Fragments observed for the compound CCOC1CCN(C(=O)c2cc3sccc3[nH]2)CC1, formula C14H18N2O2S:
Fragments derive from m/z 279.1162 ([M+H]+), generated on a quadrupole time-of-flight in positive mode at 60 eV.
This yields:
#m/e,height,label
122.006,1.00,C6H4NS+
94.995,0.80,
150.002,0.41,C7H4NOS+
84.081,0.24,C5H10N+
78.034,0.04,C5H4N+
192.069,0.03,
68.979,0.02,
